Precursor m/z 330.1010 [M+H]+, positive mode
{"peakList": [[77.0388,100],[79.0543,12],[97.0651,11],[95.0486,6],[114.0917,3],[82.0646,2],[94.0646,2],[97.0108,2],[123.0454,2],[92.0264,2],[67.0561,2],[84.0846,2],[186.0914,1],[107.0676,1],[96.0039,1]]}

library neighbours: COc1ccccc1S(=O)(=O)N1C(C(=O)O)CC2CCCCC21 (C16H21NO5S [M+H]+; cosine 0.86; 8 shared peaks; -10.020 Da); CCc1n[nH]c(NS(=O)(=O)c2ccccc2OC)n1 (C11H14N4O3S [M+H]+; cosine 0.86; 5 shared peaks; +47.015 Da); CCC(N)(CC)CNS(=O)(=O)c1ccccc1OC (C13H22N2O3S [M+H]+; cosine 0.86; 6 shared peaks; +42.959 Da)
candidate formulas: C14H19NO6S (+1.3 ppm), C8H17F5N3O3P (+2.9 ppm), C15H21ClNO3P (-3.1 ppm); 61 CHNOPSFCl formulas within 10 ppm
formula: C14H19NO6S
fragments: 114.0917 C6H12NO+, 97.0651 C6H9O+, 95.0486 C6H7O+, 79.0543 C6H7+, 77.0388 C6H5+
smiles: COc1ccccc1S(=O)(=O)NC(C(=O)O)C1CCOCC1
name: 2-(2-methoxybenzenesulfonamido)-2-(oxan-4-yl)acetic acid
instrument: Bruker timsTOF Pro 2
collision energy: 60 eV
ccs: 163.9
